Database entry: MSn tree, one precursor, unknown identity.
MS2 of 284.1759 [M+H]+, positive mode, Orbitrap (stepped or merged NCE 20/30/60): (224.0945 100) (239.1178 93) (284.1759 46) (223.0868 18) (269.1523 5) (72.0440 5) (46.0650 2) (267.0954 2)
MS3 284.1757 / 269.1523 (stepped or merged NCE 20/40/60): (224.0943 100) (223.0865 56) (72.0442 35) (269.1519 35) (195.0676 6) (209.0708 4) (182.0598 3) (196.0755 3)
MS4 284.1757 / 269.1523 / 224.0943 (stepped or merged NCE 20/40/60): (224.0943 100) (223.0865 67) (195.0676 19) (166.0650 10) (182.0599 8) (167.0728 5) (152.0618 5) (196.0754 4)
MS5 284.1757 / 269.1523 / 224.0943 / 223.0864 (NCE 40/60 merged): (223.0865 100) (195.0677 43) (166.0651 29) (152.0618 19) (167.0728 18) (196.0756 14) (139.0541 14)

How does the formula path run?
C17H22N3O+, minus CH3 gives C16H19N3O+, minus C2H7N gives C14H12N2O+, minus H gives C14H11N2O+
{"formula": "C17H21N3O", "smiles": "CN(C)C(=O)Nc1cccc(-c2ccc(N(C)C)cc2)c1", "name": "Atglistatin"}
